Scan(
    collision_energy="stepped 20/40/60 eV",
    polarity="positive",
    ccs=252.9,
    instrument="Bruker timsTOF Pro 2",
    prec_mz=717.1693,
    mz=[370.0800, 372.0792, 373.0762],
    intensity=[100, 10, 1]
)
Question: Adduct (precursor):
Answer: [2M+Na]+
Question: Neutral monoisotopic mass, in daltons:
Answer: 347.0904
Question: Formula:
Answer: C17H15F2N3OS
